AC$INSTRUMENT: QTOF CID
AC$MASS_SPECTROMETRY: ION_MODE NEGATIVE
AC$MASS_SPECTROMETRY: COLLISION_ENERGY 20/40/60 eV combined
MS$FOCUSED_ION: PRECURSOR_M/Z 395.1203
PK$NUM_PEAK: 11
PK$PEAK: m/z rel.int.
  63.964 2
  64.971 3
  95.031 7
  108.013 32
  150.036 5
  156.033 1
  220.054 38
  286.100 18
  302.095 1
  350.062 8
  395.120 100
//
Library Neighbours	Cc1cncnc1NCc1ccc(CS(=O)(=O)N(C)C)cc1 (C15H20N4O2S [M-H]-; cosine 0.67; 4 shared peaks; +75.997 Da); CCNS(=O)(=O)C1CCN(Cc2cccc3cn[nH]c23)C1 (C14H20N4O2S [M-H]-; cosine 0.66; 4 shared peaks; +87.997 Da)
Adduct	[M-H]-
Formula	C17H21FN4O4S
Fragments	350.062 C15H13FN3O4S-, 286.100 C15H13FN3O2-, 220.054 C10H7FN3O2-, 108.013 C2H6NO2S-, 95.031 C6H4F-
Smiles	CN(C)S(=O)(=O)C1CCCN(C(=O)c2nn(-c3ccccc3F)cc2O)C1
